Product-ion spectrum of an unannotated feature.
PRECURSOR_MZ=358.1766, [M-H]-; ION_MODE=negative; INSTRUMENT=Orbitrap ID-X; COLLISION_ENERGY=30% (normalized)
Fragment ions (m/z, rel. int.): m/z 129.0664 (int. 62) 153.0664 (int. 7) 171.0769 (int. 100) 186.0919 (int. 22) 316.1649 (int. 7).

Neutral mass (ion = [M-H]-): 358.1766 + 1.0073 = 359.1839 Da.
Entry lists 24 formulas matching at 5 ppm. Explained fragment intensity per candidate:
C13H26N7O3P +1.1 ppm, 100%
C19H25N3O4 -1.8 ppm, 100%
C14H25F4N3O3 +1.9 ppm, 86%
C10H27FN7O4P -2.1 ppm, 97%
C12H22FN9O3 +2.5 ppm, 100%
Tied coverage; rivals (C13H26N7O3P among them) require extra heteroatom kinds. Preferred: C19H25N3O4, -1.8 ppm, RDBE 9.
Annotated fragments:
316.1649 C17H22N3O3-, loss of ketene (C2H2O)
186.0919 C12H12NO-, loss of C7H12N2O3
171.0769 C7H11N2O3-, loss of C12H13NO
153.0664 C7H9N2O2-, loss of C12H15NO2
129.0664 C5H9N2O2-, loss of C14H15NO2
Substructures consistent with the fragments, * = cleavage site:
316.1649 *N1CC(O)CC1C(=O)NC(C)c1ccc(NC(=O)C2CC2)cc1
186.0919 *C(C)c1ccc(NC(=O)C2CC2)cc1
171.0769 *NC(=O)C1CC(O)CN1C(C)=O
153.0664 *NC(=O)C1CC(*)CN1C(C)=O
Pretty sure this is CC(=O)N1CC(O)CC1C(=O)NC(C)c1ccc(NC(=O)C2CC2)cc1 - formula checks out as C19H25N3O4.
Configuration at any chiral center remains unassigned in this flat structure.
